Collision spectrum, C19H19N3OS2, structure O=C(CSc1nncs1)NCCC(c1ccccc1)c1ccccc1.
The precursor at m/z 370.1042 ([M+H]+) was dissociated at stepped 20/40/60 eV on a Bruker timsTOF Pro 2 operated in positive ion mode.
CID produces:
370.106	14	C19H20N3OS2+
212.144	13	C15H18N+
167.086	5	C13H11+
158.969	100	C4H3N2OS2+
130.974	11	C3H3N2S2+
117.071	15	C9H9+
115.055	5	C9H7+
91.055	7	C7H7+
CCS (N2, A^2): 189.5
